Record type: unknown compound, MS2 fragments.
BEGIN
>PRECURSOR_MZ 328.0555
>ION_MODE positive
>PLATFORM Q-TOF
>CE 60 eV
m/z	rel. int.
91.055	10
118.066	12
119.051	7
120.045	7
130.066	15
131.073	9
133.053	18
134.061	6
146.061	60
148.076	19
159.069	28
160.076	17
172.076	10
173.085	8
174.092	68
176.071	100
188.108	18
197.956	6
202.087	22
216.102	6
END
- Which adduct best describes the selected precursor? [M+H]+
- what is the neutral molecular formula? C14H18BrNO3
- Which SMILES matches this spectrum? COC(C)C(=O)N1CC(C)(C)Oc2cc(Br)ccc21
